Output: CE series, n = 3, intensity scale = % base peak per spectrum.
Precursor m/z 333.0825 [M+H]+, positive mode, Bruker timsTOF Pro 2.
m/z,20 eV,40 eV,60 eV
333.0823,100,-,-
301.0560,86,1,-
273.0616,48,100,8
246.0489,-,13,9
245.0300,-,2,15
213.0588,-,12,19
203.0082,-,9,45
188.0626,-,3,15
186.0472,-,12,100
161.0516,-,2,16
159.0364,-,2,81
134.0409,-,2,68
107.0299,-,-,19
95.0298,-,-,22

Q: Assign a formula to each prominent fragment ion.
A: 301.0560 C14H10FN4OS+; 273.0616 C13H10FN4S+; 245.0300 C11H6FN4S+; 213.0588 C11H6FN4+; 95.0298 C6H4F+
Q: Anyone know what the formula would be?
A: C15H13FN4O2S
Q: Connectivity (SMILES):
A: COC(=O)C(C)Sc1ncnc2c1cnn2-c1ccc(F)cc1
